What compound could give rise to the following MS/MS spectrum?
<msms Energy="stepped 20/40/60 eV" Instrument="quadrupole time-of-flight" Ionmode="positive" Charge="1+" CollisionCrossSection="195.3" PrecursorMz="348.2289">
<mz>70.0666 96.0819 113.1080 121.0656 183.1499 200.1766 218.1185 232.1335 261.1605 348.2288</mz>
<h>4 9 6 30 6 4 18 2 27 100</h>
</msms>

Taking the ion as [M+H]+, the neutral mass is 348.2289 - 1.0073 = 347.2216 Da.
Candidate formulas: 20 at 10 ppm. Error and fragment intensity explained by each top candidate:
C12H29N9OS +0.1 ppm, 96%
C19H29N3O3 +2.1 ppm, 96%
C12H26FN9O2 +6.5 ppm, 96%
C15H25N9O +9.8 ppm, 96%
Both C19H29N3O3 and C15H25N9O account for the product ions equally. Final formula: C19H29N3O3 (+2.1 ppm, RDBE 7).
Fragment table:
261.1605 C15H21N2O2+, loss of C4H9NO
218.1185 C13H16NO2+, loss of C6H14N2O
183.1499 C10H19N2O+, loss of C9H11NO2
121.0656 C8H9O+, loss of C11H21N3O2; methoxybenzyl
96.0819 C6H10N+, loss of C13H20N2O3
Fragments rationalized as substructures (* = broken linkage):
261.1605 *CN1CCC(NC(=O)Cc2ccc(OC)cc2)CC1
183.1499 *C1CCN(CC(=O)NC(C)C)CC1
121.0656 *Cc1ccc(OC)cc1
96.0819 *CN1CCC(*)CC1
Conclusion: 2-{4-[2-(4-methoxyphenyl)acetamido]piperidin-1-yl}-N-(propan-2-yl)acetamide, C19H29N3O3, COc1ccc(CC(=O)NC2CCN(CC(=O)NC(C)C)CC2)cc1.
